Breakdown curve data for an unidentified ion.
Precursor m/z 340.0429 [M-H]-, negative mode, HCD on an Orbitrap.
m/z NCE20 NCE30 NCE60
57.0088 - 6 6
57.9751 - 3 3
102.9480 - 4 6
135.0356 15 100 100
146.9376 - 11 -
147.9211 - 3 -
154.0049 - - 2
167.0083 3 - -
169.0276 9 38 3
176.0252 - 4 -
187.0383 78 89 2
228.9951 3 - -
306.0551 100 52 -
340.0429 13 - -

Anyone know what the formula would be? C13H13ClFN5OS. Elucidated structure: Cc1c(Cl)c(C(=O)NNC(=S)Nc2ccc(F)cc2)nn1C.
